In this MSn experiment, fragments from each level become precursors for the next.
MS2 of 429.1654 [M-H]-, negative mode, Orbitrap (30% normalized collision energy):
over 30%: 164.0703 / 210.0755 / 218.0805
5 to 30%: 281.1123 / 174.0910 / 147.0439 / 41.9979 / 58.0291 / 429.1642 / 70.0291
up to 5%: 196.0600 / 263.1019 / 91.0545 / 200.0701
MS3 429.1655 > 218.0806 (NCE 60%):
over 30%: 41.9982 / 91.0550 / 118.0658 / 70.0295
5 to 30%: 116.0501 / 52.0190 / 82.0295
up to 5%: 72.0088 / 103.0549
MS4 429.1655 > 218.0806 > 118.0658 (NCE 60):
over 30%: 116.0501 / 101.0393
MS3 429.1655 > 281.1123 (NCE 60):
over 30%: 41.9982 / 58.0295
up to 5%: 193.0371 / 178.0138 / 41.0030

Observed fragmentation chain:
C22H25N2O7- -(C10H13NO4)-> C12H12NO3- -(C4H4O3)-> C8H8N-
C22H25N2O7- -(C9H8O2)-> C13H17N2O5-
formula	C22H26N2O7
smiles	C(Cc1ccccc1)(NC(=O)CCNC(=O)c1cc(OC)c(OC)c(OC)c1)C(=O)O
